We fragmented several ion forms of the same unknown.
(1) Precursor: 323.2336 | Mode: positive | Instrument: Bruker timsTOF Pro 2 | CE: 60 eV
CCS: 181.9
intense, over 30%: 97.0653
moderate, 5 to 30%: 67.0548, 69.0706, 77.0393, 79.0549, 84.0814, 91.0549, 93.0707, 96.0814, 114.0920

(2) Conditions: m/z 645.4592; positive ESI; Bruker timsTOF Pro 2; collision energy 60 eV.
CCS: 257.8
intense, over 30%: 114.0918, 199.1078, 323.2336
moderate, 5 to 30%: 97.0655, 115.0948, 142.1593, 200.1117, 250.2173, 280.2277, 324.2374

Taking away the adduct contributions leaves 322.2263 from 323.2336 as [M+H]+, 322.2260 from 645.4592 as [2M+H]+.
{"formula": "C18H30N2O3", "fragments": "from the [M+H]+ precursor, 114.0920 C6H12NO+, 97.0653 C6H9O+, 79.0549 C6H7+, 77.0393 C6H5+, 67.0548 C5H7+", "smiles": "CC1CCCC(CN2C(=O)CC(C3CCOCC3)NC2=O)C1C"}
